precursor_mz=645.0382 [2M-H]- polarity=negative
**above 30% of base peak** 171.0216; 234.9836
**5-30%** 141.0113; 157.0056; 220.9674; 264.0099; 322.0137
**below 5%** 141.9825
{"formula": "C11H14ClNO6S", "fragments": "264.0099 C9H11ClNO4S-, 171.0216 C8H8ClO2-, 157.0056 C7H6ClO2-, 141.0113 C7H6ClO-", "groups": "carboxylic acid; methoxy; sulfonamide; benzene ring; aryl chloride", "name": "2-(N-methyl-5-chloro-2,4-dimethoxybenzenesulfonamido)acetic acid", "smiles": "COc1cc(OC)c(S(=O)(=O)N(C)CC(=O)O)cc1Cl", "instrument": "Bruker timsTOF Pro 2", "collision_energy": "60 eV", "ccs": "238.2"}
